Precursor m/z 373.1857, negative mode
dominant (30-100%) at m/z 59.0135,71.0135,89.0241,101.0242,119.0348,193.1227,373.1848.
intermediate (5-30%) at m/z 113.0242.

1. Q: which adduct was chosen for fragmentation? [M-H]-
2. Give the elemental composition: C18H30O8
3. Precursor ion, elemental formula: C18H29O8-
4. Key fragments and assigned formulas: 193.1227 C12H17O2-, 89.0241 C3H5O3-, 59.0135 C2H3O2-
5. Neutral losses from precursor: C6H12O6 (a hexose) to 193.1227
6. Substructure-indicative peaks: 113.0242 = hexuronic-acid or hexose ring fragment; 59.0135 = acetate or sugar cross-ring ion
7. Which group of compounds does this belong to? Fatty acyl glycosides
8. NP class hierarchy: Fatty acids > Octadecanoids
9. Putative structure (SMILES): CCC=CCC1C(CC(=O)O)CCC1OC1OC(CO)C(O)C(O)C1O
10. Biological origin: Perilla frutescens
11. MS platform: Orbitrap ID-X
12. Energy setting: NCE 20
